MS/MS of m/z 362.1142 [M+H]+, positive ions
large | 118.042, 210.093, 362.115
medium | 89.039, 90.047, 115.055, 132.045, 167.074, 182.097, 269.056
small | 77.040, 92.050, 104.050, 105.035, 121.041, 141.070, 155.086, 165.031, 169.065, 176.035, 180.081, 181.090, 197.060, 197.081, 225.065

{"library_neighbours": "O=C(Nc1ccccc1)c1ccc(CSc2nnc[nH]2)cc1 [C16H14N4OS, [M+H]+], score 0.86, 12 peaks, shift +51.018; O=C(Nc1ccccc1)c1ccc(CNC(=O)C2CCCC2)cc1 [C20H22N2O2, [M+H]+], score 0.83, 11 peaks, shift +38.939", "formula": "C20H15N3O4", "precursor_ion": "C20H16N3O4+", "groups": "amide; benzene ring; furan", "smiles": "O=C(Nc1ccccc1)c1ccc(Cn2nc(-c3ccco3)oc2=O)cc1", "instrument": "Bruker timsTOF Pro 2", "collision_energy": "20/40/60 eV combined", "ccs": "196.2"}
